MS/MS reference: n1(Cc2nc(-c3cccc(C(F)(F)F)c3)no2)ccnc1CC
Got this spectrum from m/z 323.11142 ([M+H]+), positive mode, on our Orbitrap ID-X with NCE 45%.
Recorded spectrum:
S [over 30%]: 109.07561 [C6H9N2+]; 110.08344 [C6H10N2+]; 323.11154 [C15H14F3N4O+]. M [5 to 30%]: 199.04748 [C9H6F3N2+]; 81.04433 [C4H5N2+]; 137.07057. W [up to 5%]: 136.08661; 82.06479.
